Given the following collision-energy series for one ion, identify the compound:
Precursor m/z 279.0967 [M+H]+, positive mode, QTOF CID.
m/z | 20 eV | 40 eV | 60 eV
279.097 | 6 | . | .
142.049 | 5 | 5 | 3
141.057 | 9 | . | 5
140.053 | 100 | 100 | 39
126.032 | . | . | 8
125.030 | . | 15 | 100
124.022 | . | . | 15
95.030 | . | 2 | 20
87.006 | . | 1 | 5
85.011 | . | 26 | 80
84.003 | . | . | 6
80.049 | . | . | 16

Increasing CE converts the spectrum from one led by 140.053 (C7H10NS+) to one led by 125.030 (C6H7NS+).
What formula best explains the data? C14H15FN2OS
What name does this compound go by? N-[1-(2-ethyl-1,3-thiazol-4-yl)ethyl]-3-fluorobenzamide
Write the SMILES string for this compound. CCc1nc(C(C)NC(=O)c2cccc(F)c2)cs1
